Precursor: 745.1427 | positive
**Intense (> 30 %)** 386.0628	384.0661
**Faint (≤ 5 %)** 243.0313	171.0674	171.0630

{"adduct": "[2M+Na]+", "formula": "C16H16ClN5OS", "precursor_ion": "C32H32Cl2N10NaO2S2+", "groups": "amide, thioether, benzene ring, pyrimidine, aryl chloride", "smiles": "Cc1cc(C)n2c(SCC(=O)Nc3ccc(C)c(Cl)c3)nnc2n1", "instrument": "Bruker timsTOF Pro 2", "collision_energy": "60 eV", "ccs": "249.9"}
